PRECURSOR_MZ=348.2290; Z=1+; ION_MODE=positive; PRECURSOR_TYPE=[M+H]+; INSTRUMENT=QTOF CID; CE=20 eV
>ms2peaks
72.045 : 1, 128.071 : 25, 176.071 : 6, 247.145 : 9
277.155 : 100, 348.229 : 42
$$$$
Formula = C19H29N3O3
Smiles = C1CCN(C(CNC(=O)N2CCOCC2C)c2ccccc2OC)C1
